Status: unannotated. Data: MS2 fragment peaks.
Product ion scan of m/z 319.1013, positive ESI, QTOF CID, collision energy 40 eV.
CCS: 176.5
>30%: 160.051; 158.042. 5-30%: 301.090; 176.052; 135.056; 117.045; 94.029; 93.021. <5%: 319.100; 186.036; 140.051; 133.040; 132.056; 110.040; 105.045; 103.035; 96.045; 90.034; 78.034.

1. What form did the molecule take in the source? [M+H]+
2. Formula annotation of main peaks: 301.090 C15H11F2N4O+, 158.042 C7H6F2NO+, 135.056 C7H7N2O+, 132.056 C7H6N3+, 117.045 C7H5N2+, 96.045 C5H6NO+, 94.029 C5H4NO+, 78.034 C5H4N+
3. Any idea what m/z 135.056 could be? C7H7N2O+
4. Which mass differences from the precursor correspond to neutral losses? H2O (water) to 301.090
5. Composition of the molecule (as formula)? C15H12F2N4O2
6. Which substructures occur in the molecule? amide, benzene ring, pyridine, pyrazole
7. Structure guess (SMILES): c1(C(=O)Nc2cccc3cn[nH]c23)cccc(OCC(F)F)n1
8. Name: 6-(2,2-difluoroethoxy)-N-(1H-indazol-7-yl)pyridine-2-carboxamide
